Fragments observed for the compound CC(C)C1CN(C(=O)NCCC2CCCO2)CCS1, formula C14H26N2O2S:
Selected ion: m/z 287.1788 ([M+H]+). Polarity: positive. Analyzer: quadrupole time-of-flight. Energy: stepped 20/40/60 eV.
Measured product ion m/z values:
over 30% | 146.100 [C7H16NS+] / 287.180 [C14H27N2O2S+]
5 to 30% | 97.065 [C6H9O+] / 104.017 [C3H6NOS+] / 116.017 [C4H6NOS+] / 172.080 [C8H14NOS+]
up to 5% | 81.071 [C6H9+] / 90.038 [C3H8NS+] / 101.042 [C5H9S+] / 129.074 [C7H13S+] / 142.087 [C7H12NO2+]
